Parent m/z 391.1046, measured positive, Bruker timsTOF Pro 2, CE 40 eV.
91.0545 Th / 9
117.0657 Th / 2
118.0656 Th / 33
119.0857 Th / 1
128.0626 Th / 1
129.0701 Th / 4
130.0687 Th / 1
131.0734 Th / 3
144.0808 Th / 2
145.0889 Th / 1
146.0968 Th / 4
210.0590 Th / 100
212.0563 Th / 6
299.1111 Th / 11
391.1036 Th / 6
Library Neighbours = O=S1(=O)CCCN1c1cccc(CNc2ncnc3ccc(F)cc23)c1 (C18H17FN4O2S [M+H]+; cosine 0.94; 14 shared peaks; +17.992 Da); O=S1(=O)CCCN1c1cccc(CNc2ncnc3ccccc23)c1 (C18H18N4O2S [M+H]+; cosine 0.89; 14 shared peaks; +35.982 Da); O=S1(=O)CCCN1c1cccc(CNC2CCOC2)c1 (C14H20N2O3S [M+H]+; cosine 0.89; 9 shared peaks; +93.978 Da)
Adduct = [M+H]+
Candidate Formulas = C20H20ClFN2OS (+1.1 ppm), C18H16F2N4O2S (+2.9 ppm), C14H22Cl2F6O (+5.5 ppm), C14H23N4O3PS2 (+6.2 ppm), C13H14F4N8S (-6.4 ppm); 180 CHNOPSFCl formulas within 10 ppm
Formula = C18H16F2N4O2S
Diagnostic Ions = 91.0545 = benzyl/tropylium
Name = 2-(3-{[(6,7-difluoroquinazolin-4-yl)amino]methyl}phenyl)-1lambda6,2-thiazolidine-1,1-dione
Smiles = O=S1(=O)CCCN1c1cccc(CNc2ncnc3cc(F)c(F)cc23)c1
